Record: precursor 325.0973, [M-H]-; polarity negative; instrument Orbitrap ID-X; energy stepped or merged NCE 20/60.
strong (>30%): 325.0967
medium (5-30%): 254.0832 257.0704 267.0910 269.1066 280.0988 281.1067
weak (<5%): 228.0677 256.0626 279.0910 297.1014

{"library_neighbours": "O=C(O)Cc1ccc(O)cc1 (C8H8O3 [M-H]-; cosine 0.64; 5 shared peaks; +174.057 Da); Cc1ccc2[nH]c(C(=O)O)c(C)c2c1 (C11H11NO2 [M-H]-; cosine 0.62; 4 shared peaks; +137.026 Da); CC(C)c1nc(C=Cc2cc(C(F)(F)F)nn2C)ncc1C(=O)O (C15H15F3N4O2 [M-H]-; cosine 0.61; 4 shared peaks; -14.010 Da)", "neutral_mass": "326.1055", "candidate_formulas": "C11H20F2N4OS2 (-0.3 ppm), C13H24ClFN2S2 (-2.4 ppm), C21H14N2O2 (-2.9 ppm), C13H16ClFN6O (-3.8 ppm); 29 CHNOPSFCl formulas within 5 ppm", "formula": "C21H14N2O2", "fragments": "281.1067 C20H13N2-; 280.0988 C20H12N2-", "smiles": "C(#N)c1c[nH]c2ccc(-c3ccc(-c4c(O)cccc4O)cc3)cc12"}
